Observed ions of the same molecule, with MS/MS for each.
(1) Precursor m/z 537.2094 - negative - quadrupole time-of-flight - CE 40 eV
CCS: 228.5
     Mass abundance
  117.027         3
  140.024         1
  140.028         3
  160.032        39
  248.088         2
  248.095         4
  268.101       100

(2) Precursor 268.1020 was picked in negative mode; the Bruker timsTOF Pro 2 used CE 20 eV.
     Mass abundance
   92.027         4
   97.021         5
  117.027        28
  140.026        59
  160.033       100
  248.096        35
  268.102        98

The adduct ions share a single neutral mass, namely 269.1083 from 537.2094 as [2M-H]-, 269.1093 from 268.1020 as [M-H]-.
From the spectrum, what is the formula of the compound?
C11H13F2N5O
Give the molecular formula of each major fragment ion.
from the [M-H]- precursor, 248.096 C11H11FN5O-, 160.033 C5H4F2N3O-, 140.026 C5H3FN3O-, 117.027 C4H3F2N2-, 97.021 C4H2FN2-
SMILES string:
Cc1n[nH]c(C)c1CNC(=O)c1cc(C(F)F)[nH]n1
